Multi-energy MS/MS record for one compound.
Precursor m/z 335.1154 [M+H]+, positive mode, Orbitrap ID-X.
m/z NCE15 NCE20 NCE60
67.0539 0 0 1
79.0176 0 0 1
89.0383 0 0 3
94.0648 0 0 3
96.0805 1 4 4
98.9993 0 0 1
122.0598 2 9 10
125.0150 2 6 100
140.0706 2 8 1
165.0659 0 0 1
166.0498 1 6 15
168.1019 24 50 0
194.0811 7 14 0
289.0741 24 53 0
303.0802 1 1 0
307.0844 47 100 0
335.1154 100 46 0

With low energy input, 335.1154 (C17H20ClN2O3+) is the prominent product ion; with high energy input, 125.0150 (C7H6Cl+) is.
FRAGMENTS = 307.0844 C15H16ClN2O3+; 289.0741 C15H14ClN2O2+; 194.0811 C10H12NO3+; 168.1019 C9H14NO2+; 166.0498 C8H8NO3+; 125.0150 C7H6Cl+; 122.0598 C7H8NO+
FORMULA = C17H19ClN2O3
SMILES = C(C)OC(=O)c1[nH]c(C)c(C(=O)NCc2cccc(Cl)c2)c1C
